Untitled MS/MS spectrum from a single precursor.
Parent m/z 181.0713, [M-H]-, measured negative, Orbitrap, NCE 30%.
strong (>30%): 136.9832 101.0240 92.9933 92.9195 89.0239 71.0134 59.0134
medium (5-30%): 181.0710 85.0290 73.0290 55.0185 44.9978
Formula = C6H14O6
Smiles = C(O)(CO)C(O)C(O)C(O)CO
Reported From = Theonella swinhoei, Aronia melanocarpa, Schefflera bodinieri and others
